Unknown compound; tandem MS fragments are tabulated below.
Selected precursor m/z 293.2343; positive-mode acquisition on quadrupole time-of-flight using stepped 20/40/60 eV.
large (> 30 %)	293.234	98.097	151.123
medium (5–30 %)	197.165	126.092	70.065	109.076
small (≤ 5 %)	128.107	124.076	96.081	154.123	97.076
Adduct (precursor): [M+H]+
What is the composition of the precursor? C16H29N4O+
What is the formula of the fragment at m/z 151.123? C9H15N2+
Predicted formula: C16H28N4O
Structure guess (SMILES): Cc1cc(C)n(CC(C)CNC(=O)C2CCCN(C)C2)n1
Name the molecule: N-[3-(3,5-dimethyl-1H-pyrazol-1-yl)-2-methylpropyl]-1-methylpiperidine-3-carboxamide
